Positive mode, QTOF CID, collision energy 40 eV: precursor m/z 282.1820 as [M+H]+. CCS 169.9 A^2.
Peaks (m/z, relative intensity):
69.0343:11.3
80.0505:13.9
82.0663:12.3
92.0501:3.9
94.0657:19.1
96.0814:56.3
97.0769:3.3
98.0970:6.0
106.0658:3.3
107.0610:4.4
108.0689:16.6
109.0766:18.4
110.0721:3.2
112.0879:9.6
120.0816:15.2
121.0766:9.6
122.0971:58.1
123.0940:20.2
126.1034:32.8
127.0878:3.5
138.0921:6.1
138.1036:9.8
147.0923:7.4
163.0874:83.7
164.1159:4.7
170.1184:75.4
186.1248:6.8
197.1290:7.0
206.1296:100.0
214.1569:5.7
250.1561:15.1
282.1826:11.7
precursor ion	C14H24N3O3+
fragments	206.1296 C11H16N3O+, 170.1184 C9H16NO2+, 163.0874 C9H11N2O+, 126.1034 C6H12N3+, 123.0940 C7H11N2+, 122.0971 C8H12N+, 96.0814 C6H10N+, 94.0657 C6H8N+
formula	C14H23N3O3
rdbe	5
smiles	COCC(O)CN1CCC(c2noc(C3CC3)n2)CC1
